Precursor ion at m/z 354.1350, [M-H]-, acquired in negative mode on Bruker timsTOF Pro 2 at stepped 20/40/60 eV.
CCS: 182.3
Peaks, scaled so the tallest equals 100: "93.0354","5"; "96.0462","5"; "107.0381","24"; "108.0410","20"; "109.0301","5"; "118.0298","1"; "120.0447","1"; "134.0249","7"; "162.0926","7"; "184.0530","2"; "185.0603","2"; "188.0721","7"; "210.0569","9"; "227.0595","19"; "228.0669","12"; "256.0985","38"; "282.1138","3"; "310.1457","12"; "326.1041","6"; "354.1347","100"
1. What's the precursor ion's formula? C20H20NO5-
2. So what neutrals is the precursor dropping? CO2 (carbon dioxide) to 310.1457
3. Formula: C20H21NO5
4. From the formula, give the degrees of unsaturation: 11
5. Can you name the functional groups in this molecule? carboxylic acid; amide; benzene ring; pyrrolidine
6. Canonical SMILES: CCOc1ccccc1Oc1ccccc1C(=O)N1CCC(C(=O)O)C1
7. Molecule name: 1-[2-(2-ethoxyphenoxy)benzoyl]pyrrolidine-3-carboxylic acid
